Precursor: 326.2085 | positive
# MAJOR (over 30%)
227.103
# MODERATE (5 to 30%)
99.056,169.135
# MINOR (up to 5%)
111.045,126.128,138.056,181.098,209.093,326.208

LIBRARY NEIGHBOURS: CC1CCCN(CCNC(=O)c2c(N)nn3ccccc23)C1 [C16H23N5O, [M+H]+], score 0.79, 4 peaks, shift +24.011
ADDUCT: [M+H]+
FORMULA: C16H27N3O4
GROUPS: carboxylic acid, tertiary amine, urea, pyrrolidine
SMILES: C1N(CCNC(=O)N2CC3COCC3(C(=O)O)C2)CCC1(C)C
INSTRUMENT: Bruker timsTOF Pro 2
COLLISION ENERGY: 40 eV
CCS: 180.5
